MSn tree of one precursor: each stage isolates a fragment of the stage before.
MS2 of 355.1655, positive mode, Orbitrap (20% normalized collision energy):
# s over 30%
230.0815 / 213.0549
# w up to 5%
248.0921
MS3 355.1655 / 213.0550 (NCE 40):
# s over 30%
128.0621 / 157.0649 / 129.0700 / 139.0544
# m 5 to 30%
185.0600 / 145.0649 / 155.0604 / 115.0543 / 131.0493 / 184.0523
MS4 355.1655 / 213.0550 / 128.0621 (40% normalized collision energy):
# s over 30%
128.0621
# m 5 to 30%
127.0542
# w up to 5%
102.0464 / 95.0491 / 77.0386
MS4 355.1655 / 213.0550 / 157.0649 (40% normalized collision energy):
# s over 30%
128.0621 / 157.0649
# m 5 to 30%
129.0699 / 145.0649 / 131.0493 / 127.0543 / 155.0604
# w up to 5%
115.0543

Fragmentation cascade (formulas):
C20H23N2O4+, minus C7H14N2O gives C13H9O3+, minus C2O2 gives C11H9O+
adduct	[M+H]+
formula	C20H22N2O4
class	Biphenyls and derivatives
smiles	NC(=O)c1cccc(-c2cc(OC(=O)NC3CCCCC3)ccc2O)c1
